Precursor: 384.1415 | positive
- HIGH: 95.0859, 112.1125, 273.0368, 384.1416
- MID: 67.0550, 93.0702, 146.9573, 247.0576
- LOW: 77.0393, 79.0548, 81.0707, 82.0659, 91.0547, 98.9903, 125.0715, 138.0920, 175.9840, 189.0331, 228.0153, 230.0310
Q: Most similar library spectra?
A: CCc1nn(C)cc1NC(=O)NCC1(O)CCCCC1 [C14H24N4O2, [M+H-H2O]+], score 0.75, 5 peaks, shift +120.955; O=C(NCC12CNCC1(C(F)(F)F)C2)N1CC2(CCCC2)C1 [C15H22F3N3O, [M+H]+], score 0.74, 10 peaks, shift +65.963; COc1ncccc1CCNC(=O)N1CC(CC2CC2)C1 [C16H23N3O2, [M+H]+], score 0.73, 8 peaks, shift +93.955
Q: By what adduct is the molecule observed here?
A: [M+H]+
Q: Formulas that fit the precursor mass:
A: C10H22F4N5O4P (-0.9 ppm), C17H25N3O3S2 (+1.3 ppm), C12H26ClN7OS2 (+3.5 ppm), C13H25ClF3NO6 (+5.2 ppm), C13H27ClN5O2PS (+8.0 ppm); 107 CHNOPSFCl formulas within 10 ppm
Q: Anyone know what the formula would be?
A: C17H25N3O3S2
Q: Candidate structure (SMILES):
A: O=C(NCC1CCN(S(=O)(=O)c2cccs2)C1)N1CC(CC2CC2)C1
Q: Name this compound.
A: 3-(cyclopropylmethyl)-N-{[1-(thiophene-2-sulfonyl)pyrrolidin-3-yl]methyl}azetidine-1-carboxamide
Q: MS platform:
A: Bruker timsTOF Pro 2
Q: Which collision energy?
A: 20/40/60 eV combined
Q: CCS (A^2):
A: 186.5
